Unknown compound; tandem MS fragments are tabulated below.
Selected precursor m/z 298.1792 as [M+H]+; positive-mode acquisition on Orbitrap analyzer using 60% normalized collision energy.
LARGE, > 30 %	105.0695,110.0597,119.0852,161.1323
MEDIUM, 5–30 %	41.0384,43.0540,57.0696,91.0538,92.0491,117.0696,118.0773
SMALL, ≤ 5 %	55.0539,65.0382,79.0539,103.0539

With [M+H]+ as the ion type, we get M = 298.1792 - 1.0073 = 297.1719.
How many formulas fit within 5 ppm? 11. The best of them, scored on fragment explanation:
C14H24ClN5 -0.3 ppm, 80%
C12H20FN7O +2.0 ppm, 100%
C19H23NO2 -3.2 ppm, 100%
C10H25FN5O2P -3.6 ppm, 26%
Tie-break: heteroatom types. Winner C19H23NO2 (-3.2 ppm, RDBE 9); runner-up C12H20FN7O needs more element kinds.
Peak-by-peak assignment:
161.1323 C12H17+, loss of C7H7NO2
119.0852 C9H11+, loss of C10H13NO2
110.0597 C6H8NO+, loss of C13H16O
105.0695 C8H9+, loss of C11H15NO2
57.0696 C4H9+, loss of C15H15NO2; butyl cation
Cleavage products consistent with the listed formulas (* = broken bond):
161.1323 *C(C)c1ccc(CC(C)C)cc1
110.0597 *OCc1ccccn1
105.0695 *c1ccc(C(*)C)cc1
57.0696 *CC(C)C
Predicted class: Monoterpenoids
So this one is ibuprofen piconol, C19H23NO2, with SMILES CC(C(=O)OCc1ccccn1)c1ccc(CC(C)C)cc1.
